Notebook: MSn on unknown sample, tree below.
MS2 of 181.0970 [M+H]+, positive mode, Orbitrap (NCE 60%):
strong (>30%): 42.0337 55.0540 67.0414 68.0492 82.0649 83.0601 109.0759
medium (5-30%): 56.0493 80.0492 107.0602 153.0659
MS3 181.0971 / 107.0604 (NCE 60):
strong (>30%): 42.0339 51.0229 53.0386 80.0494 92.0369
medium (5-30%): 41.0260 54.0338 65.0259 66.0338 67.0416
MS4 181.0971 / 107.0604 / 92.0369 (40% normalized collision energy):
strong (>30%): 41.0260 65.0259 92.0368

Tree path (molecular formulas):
C9H13N2O2+, minus C3H6O2 gives C6H7N2+, minus CH3 gives C5H4N2+
1. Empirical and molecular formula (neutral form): C9H12N2O2
2. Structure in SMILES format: Cn1ncc(C2CCC2)c1C(=O)O
